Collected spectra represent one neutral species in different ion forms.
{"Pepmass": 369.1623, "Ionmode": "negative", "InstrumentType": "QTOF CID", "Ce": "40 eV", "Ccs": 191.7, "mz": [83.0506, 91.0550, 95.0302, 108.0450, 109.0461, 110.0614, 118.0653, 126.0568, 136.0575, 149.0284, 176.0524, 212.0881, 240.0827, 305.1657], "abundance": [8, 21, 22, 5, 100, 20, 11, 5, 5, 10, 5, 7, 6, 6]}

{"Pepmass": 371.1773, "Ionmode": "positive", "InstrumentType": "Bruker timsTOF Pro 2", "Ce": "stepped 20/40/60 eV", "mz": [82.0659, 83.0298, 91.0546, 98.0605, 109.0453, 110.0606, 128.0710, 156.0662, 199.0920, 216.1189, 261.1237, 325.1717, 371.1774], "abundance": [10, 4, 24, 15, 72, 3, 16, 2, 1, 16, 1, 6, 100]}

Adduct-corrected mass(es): 370.1696 from 369.1623 as [M-H]-, 370.1700 from 371.1773 as [M+H]+.
Q: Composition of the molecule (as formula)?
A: C21H23FN2O3
Q: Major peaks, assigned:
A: from the [M-H]- precursor, 118.0653 C8H8N-, 110.0614 C6H8NO-, 109.0461 C7H6F-, 95.0302 C6H4F-, 91.0550 C7H7-
Q: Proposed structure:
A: O=C(O)C1CCC(C(=O)N(Cc2ccccc2)Cc2ccc(F)cc2)CN1
